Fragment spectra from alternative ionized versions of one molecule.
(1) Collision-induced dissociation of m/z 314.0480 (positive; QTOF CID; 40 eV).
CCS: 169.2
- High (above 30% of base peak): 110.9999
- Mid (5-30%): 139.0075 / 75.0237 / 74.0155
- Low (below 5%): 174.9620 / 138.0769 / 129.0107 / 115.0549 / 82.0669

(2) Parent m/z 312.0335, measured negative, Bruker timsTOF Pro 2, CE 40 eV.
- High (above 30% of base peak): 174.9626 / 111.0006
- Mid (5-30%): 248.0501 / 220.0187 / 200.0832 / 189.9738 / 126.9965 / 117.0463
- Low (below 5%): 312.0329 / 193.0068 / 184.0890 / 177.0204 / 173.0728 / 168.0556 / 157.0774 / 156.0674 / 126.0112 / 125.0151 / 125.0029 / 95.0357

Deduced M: 313.0407 from 314.0480 as [M+H]+, 313.0408 from 312.0335 as [M-H]-.
1. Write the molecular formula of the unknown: C11H12ClN5O2S
2. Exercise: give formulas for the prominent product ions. from the [M+H]+ precursor, 110.9999 C6H4Cl+; 75.0237 C6H3+; 74.0155 C6H2+
3. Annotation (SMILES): O=S(=O)(c1cccc(Cl)c1)N1CCC(c2nn[nH]n2)C1
4. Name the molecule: 5-[1-(3-chlorobenzenesulfonyl)pyrrolidin-3-yl]-2H-1,2,3,4-tetrazole
